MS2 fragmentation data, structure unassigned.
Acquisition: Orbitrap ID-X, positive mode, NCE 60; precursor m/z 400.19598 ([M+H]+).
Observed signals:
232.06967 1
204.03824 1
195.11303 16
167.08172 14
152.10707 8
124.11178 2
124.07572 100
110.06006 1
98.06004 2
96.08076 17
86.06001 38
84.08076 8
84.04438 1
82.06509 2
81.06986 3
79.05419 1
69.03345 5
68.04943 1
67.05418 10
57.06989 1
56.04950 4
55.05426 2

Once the [M+H]+ adduct is accounted for, M = 400.19598 - 1.0073 = 399.1887 Da.
formula_candidates=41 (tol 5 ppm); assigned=C18H24F3N5O2; error=+1.2 ppm; rdbe=8
Going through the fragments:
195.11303 C10H15N2O2+, loss of C8H10F3N3
167.08172 C8H11N2O2+, loss of C10H14F3N3
124.07572 C7H10NO+, loss of C11H15F3N4O
96.08076 C6H10N+, loss of C12H15F3N4O2
86.06001 C4H8NO+, loss of C14H17F3N4O
Record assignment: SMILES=O=C(Nc1cn(CC(F)(F)F)nc1C1CC1)N1CCC(N2CCCC2=O)CC1; formula=C18H24F3N5O2
